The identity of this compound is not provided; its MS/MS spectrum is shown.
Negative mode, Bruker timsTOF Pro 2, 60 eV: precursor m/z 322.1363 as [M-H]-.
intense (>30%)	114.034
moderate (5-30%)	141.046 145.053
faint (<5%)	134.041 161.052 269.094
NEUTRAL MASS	323.1434
PRECURSOR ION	C19H17FN3O-
FRAGMENTS	161.052 C9H6FN2-, 145.053 C9H7NO-, 141.046 C9H5N2-, 114.034 C8H4N-
FORMULA	C19H18FN3O
RDBE	12
GROUPS	amide; benzene ring; pyrazole; aryl fluoride
SMILES	CCc1cccc(C)c1NC(=O)c1ccc(-n2cccn2)c(F)c1
